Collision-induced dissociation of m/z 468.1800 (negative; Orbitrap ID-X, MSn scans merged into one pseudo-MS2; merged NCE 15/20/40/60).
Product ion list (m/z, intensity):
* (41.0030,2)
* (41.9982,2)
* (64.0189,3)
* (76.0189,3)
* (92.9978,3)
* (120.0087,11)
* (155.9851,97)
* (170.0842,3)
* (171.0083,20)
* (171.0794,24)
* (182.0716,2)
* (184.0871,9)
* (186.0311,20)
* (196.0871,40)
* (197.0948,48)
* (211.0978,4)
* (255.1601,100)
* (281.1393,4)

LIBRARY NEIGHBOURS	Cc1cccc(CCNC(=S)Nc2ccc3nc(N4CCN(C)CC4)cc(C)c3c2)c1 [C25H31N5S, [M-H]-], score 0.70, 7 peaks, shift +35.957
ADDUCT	[M-H]-
NEUTRAL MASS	469.1881
FORMULA	C24H28ClN5O3
DIAGNOSTIC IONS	41.9982 = cyanate
CLASS	Piperazines
GROUPS	methoxy, tertiary amine, urea, benzene ring, pyridine, piperazine, aryl chloride
SMILES	COc1cc(OC)c(NC(=O)Nc2ccc3nc(N4CCN(C)CC4)cc(C)c3c2)cc1Cl
NAME	1-(5-chloro-2,4-dimethoxyphenyl)-3-[4-methyl-2-(4-methylpiperazin-1-yl)quinolin-6-yl]urea
